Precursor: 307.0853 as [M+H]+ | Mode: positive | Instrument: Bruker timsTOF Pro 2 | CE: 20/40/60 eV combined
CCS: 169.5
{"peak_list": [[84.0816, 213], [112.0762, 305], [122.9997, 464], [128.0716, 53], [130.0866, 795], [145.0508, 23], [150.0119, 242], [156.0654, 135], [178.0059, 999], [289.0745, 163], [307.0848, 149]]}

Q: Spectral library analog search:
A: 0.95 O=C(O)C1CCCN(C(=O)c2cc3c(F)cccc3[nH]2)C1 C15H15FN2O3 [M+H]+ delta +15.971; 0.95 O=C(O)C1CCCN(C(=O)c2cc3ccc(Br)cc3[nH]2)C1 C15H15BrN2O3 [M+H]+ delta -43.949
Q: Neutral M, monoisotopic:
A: 306.0771
Q: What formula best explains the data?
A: C15H15ClN2O3
Q: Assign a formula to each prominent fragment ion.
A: 178.0059 C9H5ClNO+, 150.0119 C8H5ClN+, 130.0866 C6H12NO2+, 112.0762 C6H10NO+, 84.0816 C5H10N+
Q: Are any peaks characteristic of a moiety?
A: 84.0816 = tetrahydropyridinium (piperidine type)
Q: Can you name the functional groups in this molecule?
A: carboxylic acid; amide; benzene ring; indole; piperidine; aryl chloride
Q: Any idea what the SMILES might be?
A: O=C(O)C1CCCN(C(=O)c2cc3cc(Cl)ccc3[nH]2)C1
